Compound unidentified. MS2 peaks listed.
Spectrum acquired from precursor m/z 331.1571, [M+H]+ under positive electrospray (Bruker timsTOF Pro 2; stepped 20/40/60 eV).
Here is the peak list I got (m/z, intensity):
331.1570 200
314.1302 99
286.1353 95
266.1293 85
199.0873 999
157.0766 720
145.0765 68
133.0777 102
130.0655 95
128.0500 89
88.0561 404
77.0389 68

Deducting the [M+H]+ adduct from the precursor gives 331.1571 - 1.0073 = 330.1498 Da.
50 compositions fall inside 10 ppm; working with C17H19FN4O2 (+1.9 ppm; RDBE 10).
Observed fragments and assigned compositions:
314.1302 C17H17FN3O2+, loss of ammonia (H3N)
286.1353 C16H17FN3O+, loss of formamide (or NH3 + CO) (CH3NO)
266.1293 C16H16N3O+, loss of CH4FNO
157.0766 C7H10FN2O+, loss of C10H10N2O
145.0765 C9H9N2+, loss of C8H11FN2O2
133.0777 C5H10FN2O+, loss of C12H10N2O
128.0500 C9H6N+, loss of C8H14FN3O2
88.0561 C4H7FN+, loss of C13H13N3O2
77.0389 C6H5+, loss of C11H15FN4O2; phenyl
Fragment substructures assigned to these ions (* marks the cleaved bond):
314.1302 *C(=O)C1CC(F)CN1C(=O)CCc1cnn(-c2ccccc2)c1
286.1353 *C1CC(F)CN1C(=O)CCc1cnn(-c2ccccc2)c1
266.1293 *C1CC(*)N(C(=O)CCc2cnn(-c3ccccc3)c2)C1
145.0765 *c1cnn(-c2ccccc2)c1
Verdict: NC(=O)C1CC(F)CN1C(=O)CCc1cnn(-c2ccccc2)c1 (formula C17H19FN4O2).
